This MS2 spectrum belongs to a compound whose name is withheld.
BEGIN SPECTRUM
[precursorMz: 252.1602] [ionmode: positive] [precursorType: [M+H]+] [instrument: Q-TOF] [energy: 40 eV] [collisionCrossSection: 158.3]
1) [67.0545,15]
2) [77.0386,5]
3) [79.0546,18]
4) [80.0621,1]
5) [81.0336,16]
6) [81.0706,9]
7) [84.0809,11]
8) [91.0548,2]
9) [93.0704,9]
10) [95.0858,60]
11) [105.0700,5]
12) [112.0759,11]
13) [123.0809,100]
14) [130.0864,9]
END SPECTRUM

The [M+H]+ assignment implies a neutral mass of 252.1602 - 1.0073 = 251.1529 Da.
Searched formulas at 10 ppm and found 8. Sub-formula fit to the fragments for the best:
C7H21N7OS +0.4 ppm, 37%
C14H21NO3 +3.1 ppm, 96%
C12H18FN5 -6.8 ppm, 46%
C8H22N5O2P +7.2 ppm, 44%
C7H18FN7O2 +9.2 ppm, 42%
m/z 130.0864 fits C6H12NO2+ from C14H21NO3 but has no sub-formula in C12H18FN5.
C14H21NO3 is favoured by the fragmentation data (+3.1 ppm; RDBE 5).
Interpretation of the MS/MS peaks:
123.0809 C8H11O+, loss of C6H11NO2
95.0858 C7H11+, loss of C7H11NO3
81.0336 C5H5O+, loss of C9H17NO2
79.0546 C6H7+, loss of C8H15NO3
67.0545 C5H7+, loss of C9H15NO3
Suggested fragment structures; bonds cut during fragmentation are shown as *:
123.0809 *C(=O)C=C1CCCCC1
95.0858 *C=C1CCCCC1
The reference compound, O=C(O)C1CCCN(C(=O)C=C2CCCCC2)C1, has the formula C14H21NO3.
